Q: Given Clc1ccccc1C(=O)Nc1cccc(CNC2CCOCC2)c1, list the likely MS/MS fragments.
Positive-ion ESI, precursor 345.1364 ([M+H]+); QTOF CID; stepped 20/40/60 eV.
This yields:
strong (>30%): 132.045 [C8H6NO+] 138.995 [C7H4ClO+] 244.053 [C14H11ClNO+]
medium (5-30%): 208.076 [C14H10NO+] 209.083 345.137 [C19H22ClN2O2+]
Ion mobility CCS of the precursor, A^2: 188.0
